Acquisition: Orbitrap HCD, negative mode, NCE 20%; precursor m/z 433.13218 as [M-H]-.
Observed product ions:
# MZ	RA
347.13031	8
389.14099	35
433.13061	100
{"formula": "C25H23ClN2O3", "fragments": "389.14099 C24H22ClN2O-", "class": "Quinolines and derivatives / Phenylquinolines", "smiles": "C1C(Nc2ccc(Cl)cc2)c2cc(-c3ccc(C(=O)O)cc3)ccc2N(C(C)=O)C1C"}
